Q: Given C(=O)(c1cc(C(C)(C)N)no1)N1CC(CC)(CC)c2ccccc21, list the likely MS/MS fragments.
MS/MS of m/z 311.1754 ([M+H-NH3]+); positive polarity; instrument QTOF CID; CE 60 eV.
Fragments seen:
strong (>30%): 68.013 [C3H2NO+]
medium (5-30%): 77.039 [C6H5+] 104.050 [C7H6N+] 106.066 [C7H8N+] 115.055 [C9H7+] 117.058 [C8H7N+] 118.065 128.050 130.065 132.045 [C8H6NO+] 132.081 142.066 [C10H8N+]
CCS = 176.1
